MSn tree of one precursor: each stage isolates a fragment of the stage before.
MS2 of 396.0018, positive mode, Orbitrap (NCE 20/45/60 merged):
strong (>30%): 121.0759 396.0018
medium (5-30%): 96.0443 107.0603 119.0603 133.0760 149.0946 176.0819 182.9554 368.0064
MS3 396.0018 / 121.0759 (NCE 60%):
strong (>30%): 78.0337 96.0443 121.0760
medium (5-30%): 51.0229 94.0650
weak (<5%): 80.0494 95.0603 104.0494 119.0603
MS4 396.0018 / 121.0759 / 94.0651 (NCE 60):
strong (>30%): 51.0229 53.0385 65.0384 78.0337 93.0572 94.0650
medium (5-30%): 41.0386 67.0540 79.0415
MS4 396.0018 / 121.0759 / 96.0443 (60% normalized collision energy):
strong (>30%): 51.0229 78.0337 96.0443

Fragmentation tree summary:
C15H15BrN3O3S+, minus C8H6BrNO3S gives C7H9N2+, minus CHN gives C6H8N+
Adduct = [M+H]+
Formula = C15H14BrN3O3S
Smiles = O=C1CN(S(=O)(=O)c2ccc(Br)cc2)CCN1c1ccccn1
